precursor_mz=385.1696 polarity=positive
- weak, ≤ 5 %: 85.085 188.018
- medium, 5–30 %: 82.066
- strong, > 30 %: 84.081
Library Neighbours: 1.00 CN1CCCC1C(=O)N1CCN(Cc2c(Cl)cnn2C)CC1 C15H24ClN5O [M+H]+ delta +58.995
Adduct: [M+H]+
Neutral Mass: 384.1620
Formula: C20H24N4O2S
Fragments: 84.081 C5H10N+; 82.066 C5H8N+
Smiles: CN1CCCC1C(=O)N1CCN(C(=O)c2ncsc2-c2ccccc2)CC1
Instrument: Bruker timsTOF Pro 2
Collision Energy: 60 eV
Ccs: 182.7
